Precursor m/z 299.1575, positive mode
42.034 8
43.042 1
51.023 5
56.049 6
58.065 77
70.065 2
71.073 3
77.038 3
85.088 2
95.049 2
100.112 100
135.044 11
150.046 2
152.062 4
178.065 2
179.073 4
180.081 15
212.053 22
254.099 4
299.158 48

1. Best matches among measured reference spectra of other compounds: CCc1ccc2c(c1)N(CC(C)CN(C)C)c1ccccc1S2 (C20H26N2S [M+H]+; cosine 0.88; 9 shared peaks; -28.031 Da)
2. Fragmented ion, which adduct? [M+H]+
3. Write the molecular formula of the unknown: C18H22N2S
4. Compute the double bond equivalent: 9
5. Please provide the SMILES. CC(CN(C)C)CN1c2ccccc2Sc2ccccc21
6. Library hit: trimeprazine
7. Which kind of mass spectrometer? Orbitrap ID-X, MSn scans merged into one pseudo-MS2
8. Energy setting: NCE 20/30/40/60 merged
